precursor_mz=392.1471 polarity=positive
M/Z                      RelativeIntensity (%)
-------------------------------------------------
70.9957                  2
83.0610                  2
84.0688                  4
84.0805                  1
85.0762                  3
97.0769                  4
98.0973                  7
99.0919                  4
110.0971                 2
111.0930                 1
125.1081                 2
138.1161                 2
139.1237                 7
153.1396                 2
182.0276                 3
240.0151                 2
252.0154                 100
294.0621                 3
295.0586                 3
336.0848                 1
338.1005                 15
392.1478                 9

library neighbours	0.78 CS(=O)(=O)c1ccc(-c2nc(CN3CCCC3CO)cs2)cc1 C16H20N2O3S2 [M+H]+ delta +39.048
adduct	[M+H]+
candidate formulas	C19H25N3O2S2 (+2.6 ppm), C18H21N3O7 (+4.8 ppm), C15H21N9S2 (+9.4 ppm); 118 CHNOPSFCl formulas within 10 ppm
formula	C19H25N3O2S2
smiles	CS(=O)(=O)c1ccc(-c2nc(CN3CCN(CC4CC4)CC3)cs2)cc1
instrument	Bruker timsTOF Pro 2
collision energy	40 eV
ccs	197.4
